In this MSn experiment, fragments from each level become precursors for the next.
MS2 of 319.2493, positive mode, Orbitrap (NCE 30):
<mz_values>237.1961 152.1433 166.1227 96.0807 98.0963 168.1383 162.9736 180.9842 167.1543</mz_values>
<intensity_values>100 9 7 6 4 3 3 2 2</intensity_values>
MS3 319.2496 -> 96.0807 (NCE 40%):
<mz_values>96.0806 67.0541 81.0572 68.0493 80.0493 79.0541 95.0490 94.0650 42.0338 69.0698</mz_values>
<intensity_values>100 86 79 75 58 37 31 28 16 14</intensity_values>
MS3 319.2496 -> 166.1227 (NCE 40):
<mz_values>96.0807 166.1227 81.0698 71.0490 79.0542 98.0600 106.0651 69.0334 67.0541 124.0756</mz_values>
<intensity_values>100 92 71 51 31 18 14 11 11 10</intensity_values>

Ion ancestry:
C18H31N4O+ -(C12H21N3O)-> C6H10N+
C18H31N4O+ -(C8H15N3)-> C10H16NO+
What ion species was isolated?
[M+H]+
Elemental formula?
C18H30N4O
Write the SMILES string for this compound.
Cc1nccn1CCCC(=O)N1CCC(CN2CCCC2)CC1
